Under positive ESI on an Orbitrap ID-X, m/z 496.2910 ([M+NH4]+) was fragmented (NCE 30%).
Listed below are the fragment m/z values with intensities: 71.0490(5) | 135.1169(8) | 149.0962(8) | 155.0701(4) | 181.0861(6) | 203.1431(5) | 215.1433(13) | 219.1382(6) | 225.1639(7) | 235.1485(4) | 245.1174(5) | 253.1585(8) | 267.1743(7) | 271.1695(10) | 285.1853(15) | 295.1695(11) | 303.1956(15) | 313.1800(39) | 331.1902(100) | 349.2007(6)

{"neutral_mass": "478.2567", "precursor_ion": "C26H42NO8+", "formula": "C26H38O8", "class": "Organoheterocyclic compounds / Naphthopyrans", "groups": "ester; lactone; epoxide", "smiles": "CC(=O)OC1C(OC(=O)C(C)C)C2(C)OC3(CCC2(C)C2CCCC4(CO4)C12C)COC(=O)C3"}
